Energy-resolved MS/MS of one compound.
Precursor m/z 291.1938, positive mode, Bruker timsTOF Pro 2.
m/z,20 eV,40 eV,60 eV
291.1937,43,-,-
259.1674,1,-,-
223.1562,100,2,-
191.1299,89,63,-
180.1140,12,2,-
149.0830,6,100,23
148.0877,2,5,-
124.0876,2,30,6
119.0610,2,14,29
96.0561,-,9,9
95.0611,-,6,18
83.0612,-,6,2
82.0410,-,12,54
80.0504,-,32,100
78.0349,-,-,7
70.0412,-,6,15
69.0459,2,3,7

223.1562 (C11H19N4O+) dominates at low energy and 80.0504 (C5H6N+) at high energy.
- Adduct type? [M+H]+
- Which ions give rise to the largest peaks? 223.1562 C11H19N4O+, 191.1299 C10H15N4+, 180.1140 C9H14N3O+, 149.0830 C7H9N4+, 124.0876 C6H10N3+, 119.0610 C7H7N2+, 95.0611 C5H7N2+, 82.0410 C3H4N3+
- Elemental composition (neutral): C14H22N6O
- Translate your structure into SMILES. CCCn1ncnc1CN1CC(OC)CC1c1ncc[nH]1
